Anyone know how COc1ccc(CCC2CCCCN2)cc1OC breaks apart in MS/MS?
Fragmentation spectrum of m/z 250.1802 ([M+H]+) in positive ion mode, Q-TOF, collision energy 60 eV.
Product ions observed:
77.0391 28 C6H5+
79.0546 18 C6H7+
90.0471 19 C7H6+
91.0550 24 C7H7+
105.0343 20 C7H5O+
107.0501 100 C7H7O+
135.0450 23 C8H7O2+
151.0760 21 C9H11O2+
